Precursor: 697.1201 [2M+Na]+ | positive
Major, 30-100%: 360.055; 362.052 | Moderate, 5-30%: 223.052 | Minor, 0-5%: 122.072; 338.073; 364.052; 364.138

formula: C15H16ClN3O2S
precursor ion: C30H32Cl2N6NaO4S2+
smiles: O=C(CSc1nnc(-c2ccccc2Cl)o1)NC1CCCC1
name: 2-{[5-(2-chlorophenyl)-1,3,4-oxadiazol-2-yl]sulfanyl}-N-cyclopentylacetamide
instrument: Bruker timsTOF Pro 2
collision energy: 20/40/60 eV combined
ccs: 254.3
